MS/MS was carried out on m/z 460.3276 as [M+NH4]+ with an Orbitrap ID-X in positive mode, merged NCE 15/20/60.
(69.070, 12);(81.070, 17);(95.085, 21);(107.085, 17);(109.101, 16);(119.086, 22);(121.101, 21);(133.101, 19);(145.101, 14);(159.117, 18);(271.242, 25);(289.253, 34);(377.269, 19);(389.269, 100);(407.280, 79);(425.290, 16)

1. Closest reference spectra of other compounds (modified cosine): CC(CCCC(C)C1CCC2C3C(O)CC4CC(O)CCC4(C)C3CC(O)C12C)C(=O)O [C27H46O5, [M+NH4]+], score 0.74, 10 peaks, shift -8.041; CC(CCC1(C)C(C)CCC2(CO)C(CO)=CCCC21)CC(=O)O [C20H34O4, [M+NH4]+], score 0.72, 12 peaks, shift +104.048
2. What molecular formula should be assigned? C24H42O7
3. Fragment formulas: 407.280 C24H39O5+; 389.269 C24H37O4+; 289.253 C20H33O+; 271.242 C20H31+; 133.101 C10H13+; 121.101 C9H13+; 119.086 C9H11+; 95.085 C7H11+
4. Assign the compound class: Prenol lipids / Diterpenoids
5. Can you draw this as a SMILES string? CC(CCOC(=O)CCC(=O)O)CCC1(C)C(C)CCC2(C)C1CC(O)C(O)C2(C)O
